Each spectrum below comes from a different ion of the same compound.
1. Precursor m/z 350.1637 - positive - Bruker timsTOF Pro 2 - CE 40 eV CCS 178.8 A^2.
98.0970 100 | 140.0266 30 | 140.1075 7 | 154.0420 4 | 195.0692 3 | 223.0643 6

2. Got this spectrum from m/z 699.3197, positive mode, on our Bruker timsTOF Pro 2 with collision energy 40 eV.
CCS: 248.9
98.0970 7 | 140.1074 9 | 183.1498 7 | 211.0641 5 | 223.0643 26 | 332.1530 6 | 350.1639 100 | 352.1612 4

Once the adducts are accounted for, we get 349.1564 from 350.1637 as [M+H]+; 349.1562 from 699.3197 as [2M+H]+.
{"formula": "C18H24ClN3O2", "fragments": "from the [M+H]+ precursor, 223.0643 C11H12ClN2O+, 154.0420 C8H9ClN+, 140.1075 C8H14NO+, 140.0266 C7H7ClN+, 98.0970 C6H12N+", "smiles": "CC(=O)N1CCC(NC2CCN(c3ccccc3Cl)C2=O)C(C)C1"}
